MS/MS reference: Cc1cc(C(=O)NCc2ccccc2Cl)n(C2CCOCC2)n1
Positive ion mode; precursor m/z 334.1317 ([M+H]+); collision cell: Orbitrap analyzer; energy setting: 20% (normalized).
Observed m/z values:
mass,I
85.0648,21
125.0153,404
207.0685,21
233.0481,70
250.0745,999
262.0745,224
334.1322,183
